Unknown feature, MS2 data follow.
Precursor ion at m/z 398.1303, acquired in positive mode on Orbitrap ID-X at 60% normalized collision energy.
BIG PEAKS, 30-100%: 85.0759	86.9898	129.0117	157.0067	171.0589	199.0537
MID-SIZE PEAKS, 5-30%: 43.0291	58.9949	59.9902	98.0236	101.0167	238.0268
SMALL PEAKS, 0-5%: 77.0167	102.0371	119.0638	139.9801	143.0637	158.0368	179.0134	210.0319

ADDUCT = [M+H]+
NEUTRAL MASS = 397.1227
FRAGMENTS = 238.0268 C11H9ClNO3+; 199.0537 C8H11N2O2S+; 171.0589 C7H11N2OS+; 98.0236 C4H4NO2+; 86.9898 C3H3OS+; 85.0759 C4H9N2+; 59.9902 CH2NS+; 58.9949 C2H3S+
FORMULA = C18H24ClN3O3S
SMILES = COc1ccc(Cl)cc1NC(=O)CC1SC(=NC(C)C)N(C(C)C)C1=O
